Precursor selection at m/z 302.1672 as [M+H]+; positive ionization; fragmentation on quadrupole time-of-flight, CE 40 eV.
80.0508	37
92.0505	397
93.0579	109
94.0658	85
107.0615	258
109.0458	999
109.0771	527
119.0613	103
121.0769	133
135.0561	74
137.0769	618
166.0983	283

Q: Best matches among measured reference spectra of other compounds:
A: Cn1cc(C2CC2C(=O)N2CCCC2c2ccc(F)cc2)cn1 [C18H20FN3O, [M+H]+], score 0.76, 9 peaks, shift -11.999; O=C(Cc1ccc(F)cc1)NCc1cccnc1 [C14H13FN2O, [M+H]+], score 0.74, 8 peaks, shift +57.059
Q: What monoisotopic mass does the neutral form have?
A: 301.1590
Q: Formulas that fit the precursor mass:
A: C17H20FN3O (+2.9 ppm), C16H25ClFNO (-3.1 ppm), C14H24FN3OS (-8.3 ppm); 20 CHNOPSFCl formulas within 10 ppm
Q: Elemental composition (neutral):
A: C17H20FN3O
Q: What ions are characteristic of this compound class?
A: 109.0458 = fluorobenzyl
Q: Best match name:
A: 2-{[2-(3-fluorophenyl)propan-2-yl]amino}-N-[(pyridin-3-yl)methyl]acetamide
Q: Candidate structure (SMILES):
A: CC(C)(NCC(=O)NCc1cccnc1)c1cccc(F)c1
